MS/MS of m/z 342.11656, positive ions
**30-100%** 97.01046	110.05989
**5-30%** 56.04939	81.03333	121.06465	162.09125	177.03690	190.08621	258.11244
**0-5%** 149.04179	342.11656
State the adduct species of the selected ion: [M+H]+. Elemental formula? C19H19NO3S. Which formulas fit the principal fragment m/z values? 177.03690 C10H9OS+, 162.09125 C10H12NO+, 121.06465 C8H9O+, 110.05989 C6H8NO+, 97.01046 C5H5S+. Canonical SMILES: CC(Oc1ccccc1)C(=O)N(Cc1ccoc1)Cc1cccs1. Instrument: Orbitrap ID-X. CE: NCE 20%.
